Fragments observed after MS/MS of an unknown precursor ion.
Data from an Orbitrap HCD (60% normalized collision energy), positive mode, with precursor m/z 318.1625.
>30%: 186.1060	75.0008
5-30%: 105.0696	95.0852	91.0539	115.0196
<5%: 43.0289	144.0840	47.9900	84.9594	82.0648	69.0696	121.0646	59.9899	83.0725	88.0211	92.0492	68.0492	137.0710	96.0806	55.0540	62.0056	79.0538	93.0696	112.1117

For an [M+H]+ ion, the uncharged species has mass 318.1625 - 1.0073 = 317.1552 Da.
Elemental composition C17H23N3OS (-3.0 ppm, RDBE 8), picked from 15 formulas within 5 ppm.
Top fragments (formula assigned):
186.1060 C8H16N3S+, loss of C9H8O
115.0196 C3H5N3S+, loss of C14H19O
105.0696 C8H9+, loss of C9H15N3OS
91.0539 C7H7+, loss of C10H17N3OS; benzyl/tropylium
69.0696 C5H9+, loss of C12H15N3OS
Interpreted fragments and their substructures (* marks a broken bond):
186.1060 *Nc1nnc(CCCCCC)s1
115.0196 *Cc1nnc(N*)s1
105.0696 *CCc1ccccc1
91.0539 *Cc1ccccc1
Name: N-(5-hexyl-1,3,4-thiadiazol-2-yl)-3-phenylpropanamide; Formula: C17H23N3OS; SMILES: CCCCCCc1nnc(NC(=O)CCc2ccccc2)s1
